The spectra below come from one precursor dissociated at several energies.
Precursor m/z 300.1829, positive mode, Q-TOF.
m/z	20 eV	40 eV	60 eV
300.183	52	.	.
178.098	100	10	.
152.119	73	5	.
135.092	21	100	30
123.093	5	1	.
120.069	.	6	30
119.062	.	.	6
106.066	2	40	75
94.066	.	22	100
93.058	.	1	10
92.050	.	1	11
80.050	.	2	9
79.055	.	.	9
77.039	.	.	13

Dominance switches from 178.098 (C9H12N3O+) to 94.066 (C6H8N+) across the collision energy range.
1. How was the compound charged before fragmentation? [M+H]+
2. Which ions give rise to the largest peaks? 178.098 C9H12N3O+, 152.119 C8H14N3+, 135.092 C8H11N2+, 120.069 C7H8N2+, 106.066 C7H8N+, 94.066 C6H8N+, 93.058 C6H7N+, 92.050 C6H6N+
3. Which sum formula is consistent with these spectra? C16H21N5O
4. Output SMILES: CN(C)c1cccc(CNC(=O)NCCc2cccnc2)n1
